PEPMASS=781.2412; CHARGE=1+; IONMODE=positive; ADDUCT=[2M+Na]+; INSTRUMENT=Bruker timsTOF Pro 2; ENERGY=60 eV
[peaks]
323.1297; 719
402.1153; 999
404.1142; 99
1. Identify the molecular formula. C19H22FNO4S
2. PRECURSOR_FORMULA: C38H44F2N2NaO8S2+
